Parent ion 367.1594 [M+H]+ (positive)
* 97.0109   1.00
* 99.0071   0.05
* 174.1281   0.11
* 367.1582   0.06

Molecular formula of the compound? C20H22N4OS
Can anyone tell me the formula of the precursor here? C20H23N4OS+
Major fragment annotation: 174.1281 C12H16N+; 97.0109 C5H5S+
Loss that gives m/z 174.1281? C8H7N3OS
Structure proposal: C(C)(C)c1cccc2c1CCN(C(=O)c1cn(Cc3cccs3)nn1)C2
Instrument: Bruker timsTOF Pro 2
Which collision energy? stepped 20/40/60 eV
Collision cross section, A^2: 192.3
